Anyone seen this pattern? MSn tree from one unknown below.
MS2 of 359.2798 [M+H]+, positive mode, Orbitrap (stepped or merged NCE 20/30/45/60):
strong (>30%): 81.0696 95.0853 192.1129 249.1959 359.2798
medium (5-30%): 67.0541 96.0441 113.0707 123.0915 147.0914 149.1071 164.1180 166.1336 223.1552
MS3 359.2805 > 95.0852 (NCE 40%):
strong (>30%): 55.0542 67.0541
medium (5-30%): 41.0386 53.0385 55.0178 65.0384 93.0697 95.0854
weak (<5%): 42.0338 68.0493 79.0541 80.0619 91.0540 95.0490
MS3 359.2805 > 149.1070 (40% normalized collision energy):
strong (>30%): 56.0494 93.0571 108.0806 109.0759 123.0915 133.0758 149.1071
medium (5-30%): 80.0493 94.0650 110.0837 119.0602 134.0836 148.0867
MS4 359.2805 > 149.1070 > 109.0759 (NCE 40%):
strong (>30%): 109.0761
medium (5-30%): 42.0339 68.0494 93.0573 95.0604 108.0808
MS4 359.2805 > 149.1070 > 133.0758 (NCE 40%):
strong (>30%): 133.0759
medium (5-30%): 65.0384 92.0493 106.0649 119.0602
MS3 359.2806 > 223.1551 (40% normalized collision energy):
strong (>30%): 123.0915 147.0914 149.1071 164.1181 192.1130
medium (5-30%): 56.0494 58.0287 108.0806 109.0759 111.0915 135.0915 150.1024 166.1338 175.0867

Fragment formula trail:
C21H35N4O+ -(C14H24N4O)-> C7H11+
C21H35N4O+ -(C12H22N2O)-> C9H13N2+ -(C3H4)-> C6H9N2+
C21H35N4O+ -(C12H22N2O)-> C9H13N2+ -(CH4)-> C8H9N2+
C21H35N4O+ -(C10H16)-> C11H19N4O+
Give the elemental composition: C21H34N4O
Annotation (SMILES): Cc1nn(C)c(C)c1C1C(NC2CCC3(CCCC3)CC2)CC(=O)N1C
